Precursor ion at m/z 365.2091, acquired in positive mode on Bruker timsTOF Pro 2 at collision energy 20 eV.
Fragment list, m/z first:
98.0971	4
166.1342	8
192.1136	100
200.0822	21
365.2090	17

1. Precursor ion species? [M+H]+
2. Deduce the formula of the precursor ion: C20H25N6O+
3. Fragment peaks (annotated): 200.0822 C11H10N3O+; 192.1136 C10H14N3O+; 166.1342 C9H16N3+
4. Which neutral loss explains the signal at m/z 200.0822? C9H15N3
5. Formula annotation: C20H24N6O
6. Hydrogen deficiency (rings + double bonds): 12
7. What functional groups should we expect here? urea, benzene ring, piperidine, pyrazole
8. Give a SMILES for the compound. C(C1CCN(C(=O)Nc2cn(-c3ccccc3)nc2C)CC1)n1cccn1
